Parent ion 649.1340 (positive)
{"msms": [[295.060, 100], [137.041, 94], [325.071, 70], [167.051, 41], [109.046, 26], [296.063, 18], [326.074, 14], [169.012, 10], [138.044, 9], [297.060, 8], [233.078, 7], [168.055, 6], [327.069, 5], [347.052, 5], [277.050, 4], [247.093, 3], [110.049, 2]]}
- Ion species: [2M+H]+
- Give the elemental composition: C16H14F2O3S
- Structure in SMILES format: O=S(Cc1ccccc1F)Cc1cc(F)cc2c1OCOC2
- MS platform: Bruker timsTOF Pro 2
- Collision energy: 20/40/60 eV combined
- CCS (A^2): 233.5
